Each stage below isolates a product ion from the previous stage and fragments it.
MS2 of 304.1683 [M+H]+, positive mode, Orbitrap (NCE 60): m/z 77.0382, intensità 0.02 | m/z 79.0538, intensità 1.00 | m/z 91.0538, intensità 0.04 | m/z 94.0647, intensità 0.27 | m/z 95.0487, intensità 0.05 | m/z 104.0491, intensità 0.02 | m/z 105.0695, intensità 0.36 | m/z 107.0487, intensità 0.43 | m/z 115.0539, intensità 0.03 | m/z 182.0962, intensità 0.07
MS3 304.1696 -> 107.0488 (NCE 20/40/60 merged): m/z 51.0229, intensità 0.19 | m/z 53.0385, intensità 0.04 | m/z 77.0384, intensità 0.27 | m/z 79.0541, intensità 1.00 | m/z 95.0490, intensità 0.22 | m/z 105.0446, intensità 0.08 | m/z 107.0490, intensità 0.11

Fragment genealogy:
C21H22NO+ -(C14H15N)-> C7H7O+
Formula: C21H21NO
Smiles: OC(CC(Nc1ccccc1)c1ccccc1)c1ccccc1
